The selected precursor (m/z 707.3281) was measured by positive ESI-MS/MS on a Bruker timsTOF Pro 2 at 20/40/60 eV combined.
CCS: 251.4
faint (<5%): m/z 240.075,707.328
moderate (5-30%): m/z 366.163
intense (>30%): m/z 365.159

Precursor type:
[2M+Na]+
Monoisotopic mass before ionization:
342.1692
Which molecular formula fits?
C18H22N4O3
Library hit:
3-methyl-1-[2-(5-methyl-1-phenyl-1H-1,2,3-triazol-4-yl)acetyl]piperidine-3-carboxylic acid
Best-matching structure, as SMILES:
c1(-n2nnc(CC(=O)N3CCCC(C)(C(=O)O)C3)c2C)ccccc1
